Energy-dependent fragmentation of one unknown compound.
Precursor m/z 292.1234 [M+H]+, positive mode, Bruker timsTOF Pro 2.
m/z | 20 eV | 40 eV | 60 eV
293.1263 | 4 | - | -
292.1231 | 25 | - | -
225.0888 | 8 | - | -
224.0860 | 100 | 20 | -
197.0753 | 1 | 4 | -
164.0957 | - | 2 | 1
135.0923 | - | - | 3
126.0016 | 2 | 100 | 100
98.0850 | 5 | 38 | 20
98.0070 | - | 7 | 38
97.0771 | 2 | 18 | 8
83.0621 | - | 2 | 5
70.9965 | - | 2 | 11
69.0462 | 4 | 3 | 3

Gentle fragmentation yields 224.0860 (C10H14N3OS+) as the main ion, while stronger fragmentation makes 126.0016 (C5H4NOS+) the main ion.
Q: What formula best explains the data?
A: C13H17N5OS
Q: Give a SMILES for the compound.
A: Cc1ncsc1C(=O)N1CCN(C)C(c2ncc[nH]2)C1
Q: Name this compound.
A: 2-(1H-imidazol-2-yl)-1-methyl-4-(4-methyl-1,3-thiazole-5-carbonyl)piperazine
